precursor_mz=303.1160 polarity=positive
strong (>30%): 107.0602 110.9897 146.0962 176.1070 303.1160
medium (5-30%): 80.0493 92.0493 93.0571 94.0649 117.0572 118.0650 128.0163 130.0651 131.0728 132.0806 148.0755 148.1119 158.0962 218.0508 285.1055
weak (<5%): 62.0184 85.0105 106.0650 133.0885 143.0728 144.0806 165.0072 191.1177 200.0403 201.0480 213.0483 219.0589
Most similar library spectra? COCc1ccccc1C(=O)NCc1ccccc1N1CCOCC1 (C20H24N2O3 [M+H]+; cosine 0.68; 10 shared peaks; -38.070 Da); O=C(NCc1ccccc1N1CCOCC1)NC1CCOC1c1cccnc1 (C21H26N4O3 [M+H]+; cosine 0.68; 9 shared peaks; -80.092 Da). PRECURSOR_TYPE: [M+H]+. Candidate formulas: C16H18N2O2S (-0.6 ppm), C15H20ClFO3 (+0.7 ppm), C7H20FN6O2PS (-0.9 ppm), C11H21F2O5P (-2.5 ppm); 24 CHNOPSFCl formulas within 5 ppm. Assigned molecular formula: C16H18N2O2S. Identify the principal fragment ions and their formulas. 176.1070 C11H14NO+, 146.0962 C10H12N+, 110.9897 C5H3OS+, 107.0602 C6H7N2+, 92.0493 C6H6N+. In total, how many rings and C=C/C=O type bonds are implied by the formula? 9. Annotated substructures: amide; pyridine; thiophene. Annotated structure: O=C(NC(c1cccnc1)C1CCOCC1)c1ccsc1. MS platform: Orbitrap ID-X. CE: NCE 45%.
